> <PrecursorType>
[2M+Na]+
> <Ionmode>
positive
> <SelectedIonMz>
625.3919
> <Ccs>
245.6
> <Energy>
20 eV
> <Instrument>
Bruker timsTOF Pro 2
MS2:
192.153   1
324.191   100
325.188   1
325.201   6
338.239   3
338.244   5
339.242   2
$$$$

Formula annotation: C15H23N7. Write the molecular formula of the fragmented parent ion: C30H46N14Na+. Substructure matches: tertiary amine; piperidine; pyrazole. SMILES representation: Cc1cnn(CC2CCCCN2Cc2nnnn2C2CC2)c1. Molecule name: 1-[(1-cyclopropyl-1H-1,2,3,4-tetrazol-5-yl)methyl]-2-[(4-methyl-1H-pyrazol-1-yl)methyl]piperidine.
